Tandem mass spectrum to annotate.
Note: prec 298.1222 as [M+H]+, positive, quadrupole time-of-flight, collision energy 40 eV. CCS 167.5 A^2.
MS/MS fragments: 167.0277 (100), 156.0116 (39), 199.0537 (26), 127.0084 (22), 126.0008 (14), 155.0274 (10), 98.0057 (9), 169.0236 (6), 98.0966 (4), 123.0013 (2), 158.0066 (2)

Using [M+H]+, the arithmetic 298.1222 - 1.0073 gives 297.1149 Da for M.
How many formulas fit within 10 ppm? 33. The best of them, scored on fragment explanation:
C13H19N3O3S +0.7 ppm, 96%
C12H21ClFNO4 +2.1 ppm, 61%
C11H21FNO5P +2.6 ppm, 61%
C8H20ClN7OS +3.6 ppm, 42%
C9H15N9OS +9.7 ppm, 81%
Taking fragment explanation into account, C13H19N3O3S ranks highest (+0.7 ppm; RDBE 6).
MS2 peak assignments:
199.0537 C8H11N2O2S+, loss of C5H9NO
167.0277 C7H7N2OS+, loss of C6H13NO2
156.0116 C6H6NO2S+, loss of C7H14N2O
155.0274 C6H7N2OS+, loss of C7H13NO2
127.0084 C5H5NOS+, loss of C8H15N2O2
126.0008 C5H4NOS+, loss of C8H16N2O2
98.0057 C4H4NS+, loss of C9H16N2O3
Likely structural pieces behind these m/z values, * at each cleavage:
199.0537 *CCN(*)C(=O)c1csc(COC)n1
156.0116 *C(=O)c1csc(COC)n1
127.0084 *c1csc(COC)n1
126.0008 *c1csc(COC)n1
Final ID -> COCc1nc(C(=O)N2CCNC(=O)C2C(C)C)cs1 | C13H19N3O3S
